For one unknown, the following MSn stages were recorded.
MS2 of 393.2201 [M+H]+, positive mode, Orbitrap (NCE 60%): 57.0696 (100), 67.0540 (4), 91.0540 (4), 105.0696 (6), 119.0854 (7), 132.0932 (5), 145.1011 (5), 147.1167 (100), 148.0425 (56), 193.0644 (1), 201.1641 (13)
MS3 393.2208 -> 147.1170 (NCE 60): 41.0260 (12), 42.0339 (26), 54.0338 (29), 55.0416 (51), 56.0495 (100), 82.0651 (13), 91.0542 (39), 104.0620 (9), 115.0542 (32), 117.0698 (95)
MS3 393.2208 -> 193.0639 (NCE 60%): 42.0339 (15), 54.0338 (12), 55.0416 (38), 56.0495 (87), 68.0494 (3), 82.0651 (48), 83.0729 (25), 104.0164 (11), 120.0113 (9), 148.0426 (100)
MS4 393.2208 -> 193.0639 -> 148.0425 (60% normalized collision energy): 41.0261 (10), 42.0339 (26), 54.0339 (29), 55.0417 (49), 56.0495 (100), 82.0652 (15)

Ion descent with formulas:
C21H33N2O3S+ -(C10H18N2O3S)-> C11H15+
C21H33N2O3S+ -(C15H20)-> C6H13N2O3S+ -(CH3NO)-> C5H10NO2S+
1. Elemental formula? C21H32N2O3S
2. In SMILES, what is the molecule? CC(C)(C)c1ccc(C2(NC(=O)CN3CCS(=O)(=O)CC3)CCCC2)cc1
